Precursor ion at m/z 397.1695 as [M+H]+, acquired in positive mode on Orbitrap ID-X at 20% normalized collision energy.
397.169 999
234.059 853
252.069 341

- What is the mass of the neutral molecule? 396.1620
- Which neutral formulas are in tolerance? C13H26ClFN8OS (-0.2 ppm), C12H26FN8O2PS (+0.3 ppm), C21H24N4O2S (+0.6 ppm), C22H25N2O3P (+4.9 ppm); 62 CHNOPSFCl formulas within 5 ppm
- So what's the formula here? C21H24N4O2S
- Degree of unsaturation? 12
- Functional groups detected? amide, pyridine, piperazine, thiophene
- Deduced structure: CCCn1ccc2sc(C)c(C(=O)N3CCN(c4ccccn4)CC3)c2c1=O
- Compound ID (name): 2-METHYL-5-PROPYL-3-[4-(PYRIDIN-2-YL)PIPERAZINE-1-CARBONYL]-4H,5H-THIENO[3,2-C]PYRIDIN-4-ONE
